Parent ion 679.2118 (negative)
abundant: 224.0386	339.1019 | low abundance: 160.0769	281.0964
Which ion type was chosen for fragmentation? [2M-H]-. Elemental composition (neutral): C15H20N2O5S. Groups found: carboxylic acid, lactam, sulfonamide, benzene ring. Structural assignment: CCCN(CC(=O)O)S(=O)(=O)c1ccc2c(c1)CCCC(=O)N2. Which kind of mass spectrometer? Bruker timsTOF Pro 2. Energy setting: 40 eV. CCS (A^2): 243.3.
